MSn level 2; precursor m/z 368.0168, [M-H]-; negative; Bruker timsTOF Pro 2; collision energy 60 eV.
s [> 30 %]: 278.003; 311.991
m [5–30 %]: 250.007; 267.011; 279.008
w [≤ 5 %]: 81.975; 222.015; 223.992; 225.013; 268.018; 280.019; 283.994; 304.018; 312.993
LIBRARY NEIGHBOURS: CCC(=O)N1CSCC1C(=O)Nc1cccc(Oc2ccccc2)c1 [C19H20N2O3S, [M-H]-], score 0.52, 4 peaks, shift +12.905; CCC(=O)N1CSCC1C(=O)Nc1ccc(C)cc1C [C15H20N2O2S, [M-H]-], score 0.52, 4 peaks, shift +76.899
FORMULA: C17H11N3O3S2
FRAGMENTS: 311.991 C14H6N3O2S2-
SMILES: O=c1[nH]c(-c2cncs2)nc2cc(-c3ccc4c(c3)OCCO4)sc12
